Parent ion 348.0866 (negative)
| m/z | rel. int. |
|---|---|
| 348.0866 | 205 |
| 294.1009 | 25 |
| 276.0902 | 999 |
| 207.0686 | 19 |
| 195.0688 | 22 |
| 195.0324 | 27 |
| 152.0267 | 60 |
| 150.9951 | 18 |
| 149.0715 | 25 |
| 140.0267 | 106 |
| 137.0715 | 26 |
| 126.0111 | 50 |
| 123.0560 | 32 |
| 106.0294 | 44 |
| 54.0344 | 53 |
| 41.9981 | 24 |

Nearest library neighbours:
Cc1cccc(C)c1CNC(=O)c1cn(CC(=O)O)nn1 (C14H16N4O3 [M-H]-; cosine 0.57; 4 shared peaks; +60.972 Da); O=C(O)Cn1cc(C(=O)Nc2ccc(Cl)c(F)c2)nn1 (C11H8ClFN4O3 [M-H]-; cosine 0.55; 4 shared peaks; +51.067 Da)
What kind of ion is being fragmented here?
[M-H]-
Possible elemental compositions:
C15H16ClN5O3 (-0.8 ppm), C11H20ClF3N3O2P (+1.4 ppm), C10H17Cl2N9O (+1.6 ppm), C10H16ClF4N5O2 (+2.9 ppm); 50 CHNOPSFCl formulas within 5 ppm
What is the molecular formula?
C15H16ClN5O3
Determine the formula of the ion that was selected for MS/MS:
C15H15ClN5O3-
Write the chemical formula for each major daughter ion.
152.0267 C8H7ClN-, 140.0267 C7H7ClN-, 54.0344 C3H4N-
Key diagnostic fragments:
41.9981 = cyanate
Connectivity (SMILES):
O=C(O)Cn1cc(C(=O)N2CCN(c3cccc(Cl)c3)CC2)nn1
Which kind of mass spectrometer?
Orbitrap ID-X
Which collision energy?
NCE 15
